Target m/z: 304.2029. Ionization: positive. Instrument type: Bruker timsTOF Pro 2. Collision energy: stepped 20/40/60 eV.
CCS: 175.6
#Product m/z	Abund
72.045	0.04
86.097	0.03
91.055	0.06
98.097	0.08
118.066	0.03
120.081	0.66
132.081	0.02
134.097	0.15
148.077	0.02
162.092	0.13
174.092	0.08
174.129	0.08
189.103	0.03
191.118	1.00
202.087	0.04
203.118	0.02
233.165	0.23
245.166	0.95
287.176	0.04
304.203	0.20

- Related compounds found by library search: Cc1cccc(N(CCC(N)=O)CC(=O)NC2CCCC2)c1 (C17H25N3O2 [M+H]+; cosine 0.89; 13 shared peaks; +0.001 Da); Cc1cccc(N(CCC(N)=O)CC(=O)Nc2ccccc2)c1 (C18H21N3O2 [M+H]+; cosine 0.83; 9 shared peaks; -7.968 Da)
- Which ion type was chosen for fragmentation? [M+H]+
- Mass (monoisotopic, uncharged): 303.1947
- Candidate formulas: C15H30NO3P (-2.3 ppm), C16H30ClNO2 (-2.9 ppm), C17H25N3O2 (+3.1 ppm), C14H26F5N (-9.6 ppm); 11 CHNOPSFCl formulas within 10 ppm
- Provide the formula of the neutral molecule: C17H25N3O2
- In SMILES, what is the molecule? Cc1cccc(N(CCC(N)=O)CC(=O)N(C)CC2CC2)c1
